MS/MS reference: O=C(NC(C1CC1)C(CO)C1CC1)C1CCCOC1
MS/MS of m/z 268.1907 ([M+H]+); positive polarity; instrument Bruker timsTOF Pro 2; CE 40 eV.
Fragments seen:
strong (>30%): 77.039 [C6H5+] 93.070 [C7H9+] 79.055 [C6H7+] 113.060 [C6H9O2+] 85.066 [C5H9O+] 91.055 [C7H7+]
medium (5-30%): 95.086 [C7H11+] 126.128 [C8H16N+] 130.087 [C6H12NO2+] 67.055 [C5H7+] 105.071 [C8H9+] 138.128 [C9H16N+] 81.070 [C6H9+] 88.077 [C4H10NO+] 119.086 [C9H11+] 96.081 [C6H10N+] 106.078 [C8H10+] 70.066 [C4H8N+] 109.102 [C8H13+]
weak (<5%): 97.066 [C6H9O+]
